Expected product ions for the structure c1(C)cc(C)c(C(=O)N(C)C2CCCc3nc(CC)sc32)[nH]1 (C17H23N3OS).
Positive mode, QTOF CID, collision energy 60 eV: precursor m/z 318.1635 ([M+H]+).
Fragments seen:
strong (>30%): 85.0112 140.0534 166.0689
medium (5-30%): 127.0453 122.0604 70.0658 128.0530 94.0656 111.0268 77.0394 126.0376 125.0298 197.1111
weak (<5%): 124.0220 152.0532 168.0846 112.0216 113.0295 132.0808 93.0577
